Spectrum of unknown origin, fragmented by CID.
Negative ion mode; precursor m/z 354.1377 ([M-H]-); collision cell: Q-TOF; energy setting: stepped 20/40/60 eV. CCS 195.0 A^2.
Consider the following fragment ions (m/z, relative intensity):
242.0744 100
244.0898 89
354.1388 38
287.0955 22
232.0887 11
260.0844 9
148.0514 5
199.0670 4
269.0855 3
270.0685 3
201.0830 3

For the [M-H]- case the neutral comes to 354.1377 + 1.0073 = 355.1450 Da.
Accurate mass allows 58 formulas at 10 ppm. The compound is C18H18FN5O2 (+1.5 ppm, 12 rings plus double bonds).
Taking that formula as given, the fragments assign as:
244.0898 C13H11FN3O-, loss of C5H6N2O
232.0887 C12H11FN3O-, loss of C6H6N2O
199.0670 C12H8FN2-, loss of C6H9N3O2
148.0514 C7H6N3O-, loss of C11H11FN2O
Give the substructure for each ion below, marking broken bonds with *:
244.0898 *CNC(=O)c1c(C)nn(-c2ccc(F)cc2)c1C
232.0887 *NC(=O)c1c(C)nn(-c2ccc(F)cc2)c1C
148.0514 *CNC(=O)c1c(C)nn(*)c1C
We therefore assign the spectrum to Cc1nn(-c2ccc(F)cc2)c(C)c1C(=O)NCc1nc(C2CC2)no1, a compound of formula C18H18FN5O2.
